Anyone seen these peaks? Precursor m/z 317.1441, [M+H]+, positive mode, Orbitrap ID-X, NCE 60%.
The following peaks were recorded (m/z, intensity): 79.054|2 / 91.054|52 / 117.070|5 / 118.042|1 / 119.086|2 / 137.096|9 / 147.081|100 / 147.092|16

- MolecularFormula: C16H20N4OS
- Which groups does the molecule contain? amide, aniline nitrogen, benzene ring, piperazine
- 2D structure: CCCc1ccc(C(=O)N2CCN(c3cnsn3)CC2)cc1
